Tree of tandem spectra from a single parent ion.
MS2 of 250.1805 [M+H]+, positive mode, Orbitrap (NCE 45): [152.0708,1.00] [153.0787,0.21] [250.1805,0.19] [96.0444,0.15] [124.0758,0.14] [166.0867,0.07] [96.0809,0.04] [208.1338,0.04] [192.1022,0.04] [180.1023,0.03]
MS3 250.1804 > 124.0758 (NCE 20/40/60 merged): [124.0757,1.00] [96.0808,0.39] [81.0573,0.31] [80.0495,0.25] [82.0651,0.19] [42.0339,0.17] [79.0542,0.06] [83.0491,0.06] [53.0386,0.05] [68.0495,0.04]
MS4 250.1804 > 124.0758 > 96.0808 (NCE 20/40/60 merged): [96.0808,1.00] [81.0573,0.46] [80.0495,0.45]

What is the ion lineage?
C15H24NO2+ -(C8H14O)-> C7H10NO+ -(CO)-> C6H10N+
{"formula": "C15H23NO2", "class": "Pyridines and derivatives / Methylpyridines", "smiles": "CCCCc1c(CC=C(C)C)[nH]c(O)c(C)c1=O"}
